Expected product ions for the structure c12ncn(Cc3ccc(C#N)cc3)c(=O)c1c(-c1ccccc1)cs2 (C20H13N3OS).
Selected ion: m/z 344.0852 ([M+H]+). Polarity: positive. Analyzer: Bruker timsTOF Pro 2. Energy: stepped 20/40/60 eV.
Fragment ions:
MAJOR: 116.0499 [C8H6N+] 344.0856 [C20H14N3OS+]. MODERATE: 89.0387 [C7H5+] 228.0349 [C12H8N2OS+]. MINOR: 227.0276 [C12H7N2OS+].
